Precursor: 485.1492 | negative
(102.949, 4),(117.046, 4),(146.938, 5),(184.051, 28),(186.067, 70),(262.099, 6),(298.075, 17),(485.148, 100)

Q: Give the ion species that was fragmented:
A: [M-H]-
Q: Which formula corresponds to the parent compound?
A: C26H23ClN6O2
Q: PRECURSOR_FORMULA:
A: C26H22ClN6O2-
Q: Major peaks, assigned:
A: 298.075 C16H13ClN3O-, 262.099 C16H12N3O-, 186.067 C10H8N3O-
Q: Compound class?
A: Benzenoids > Benzene and substituted derivatives > Anilides
Q: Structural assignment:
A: O=C(Nc1ccc(C2=NCCN2)cc1)c1ccc(C(=O)Nc2ccc(C3=NCCN3)cc2)c(Cl)c1
Q: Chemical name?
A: Wander
Q: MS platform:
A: Orbitrap ID-X
Q: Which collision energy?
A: stepped or merged NCE 20/45/60
